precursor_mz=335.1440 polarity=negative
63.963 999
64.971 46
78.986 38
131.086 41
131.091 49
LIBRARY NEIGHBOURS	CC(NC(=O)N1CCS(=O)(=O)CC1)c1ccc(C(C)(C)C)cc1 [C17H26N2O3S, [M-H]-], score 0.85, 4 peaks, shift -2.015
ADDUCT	[M-H]-
CANDIDATE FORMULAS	C15H18F2N6O (+0.8 ppm), C17H24N2O3S (+1.5 ppm), C16H29ClO3S (-3.9 ppm), C13H24N2O8 (-5.9 ppm), C14H25ClF4O2 (+10.0 ppm); 51 CHNOPSFCl formulas within 10 ppm
FORMULA	C17H24N2O3S
FRAGMENTS	131.086 C10H11-; 78.986 CH3O2S-; 64.971 HO2S-; 63.963 O2S-
GROUPS	sulfone; urea; benzene ring
SMILES	CC(NC(=O)N1CCS(=O)(=O)CC1)c1ccc2c(c1)CCCC2
INSTRUMENT	Bruker timsTOF Pro 2
COLLISION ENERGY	60 eV
CCS	185.5
